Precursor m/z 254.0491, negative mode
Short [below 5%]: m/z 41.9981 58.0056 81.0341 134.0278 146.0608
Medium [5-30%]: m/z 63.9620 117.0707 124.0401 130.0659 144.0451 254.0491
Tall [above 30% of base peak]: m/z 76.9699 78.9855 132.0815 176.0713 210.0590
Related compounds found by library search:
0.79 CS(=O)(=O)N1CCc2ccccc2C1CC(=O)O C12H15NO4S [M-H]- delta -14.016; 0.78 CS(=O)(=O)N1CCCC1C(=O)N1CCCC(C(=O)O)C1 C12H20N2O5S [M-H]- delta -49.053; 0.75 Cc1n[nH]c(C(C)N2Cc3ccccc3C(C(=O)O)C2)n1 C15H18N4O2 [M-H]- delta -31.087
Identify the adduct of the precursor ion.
[M-H]-
Neutral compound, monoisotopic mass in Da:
255.0565
What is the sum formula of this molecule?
C11H13NO4S
Which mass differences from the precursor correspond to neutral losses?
CO2 (carbon dioxide) to 210.0590
Structure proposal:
CS(=O)(=O)N1CC(CC(=O)O)c2ccccc21
MS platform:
Orbitrap ID-X
CE:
NCE 30%
